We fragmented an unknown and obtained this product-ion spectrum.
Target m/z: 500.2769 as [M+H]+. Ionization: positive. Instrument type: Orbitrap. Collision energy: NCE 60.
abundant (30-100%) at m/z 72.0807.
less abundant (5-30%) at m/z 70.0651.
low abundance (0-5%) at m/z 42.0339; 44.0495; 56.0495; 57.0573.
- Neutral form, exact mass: 499.2696
- Base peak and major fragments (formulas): 72.0807 C4H10N+, 70.0651 C4H8N+
- Identify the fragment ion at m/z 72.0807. C4H10N+
- What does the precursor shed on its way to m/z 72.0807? C24H24N6O2
- What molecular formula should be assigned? C28H33N7O2
- Into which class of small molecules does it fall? Indoles and derivatives / N-alkylindoles
- Contained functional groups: amide, methoxy, tertiary amine, aniline nitrogen, benzene ring, indole, pyrimidine
- Which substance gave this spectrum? osimertinib
- SMILES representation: C=CC(=O)Nc1cc(Nc2nccc(-c3cn(C)c4ccccc34)n2)c(OC)cc1N(C)CCN(C)C
